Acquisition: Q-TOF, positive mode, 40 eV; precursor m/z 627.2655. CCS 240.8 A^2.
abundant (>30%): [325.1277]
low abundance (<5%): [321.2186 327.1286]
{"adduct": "[2M+Na]+", "formula": "C15H18N4O3"}
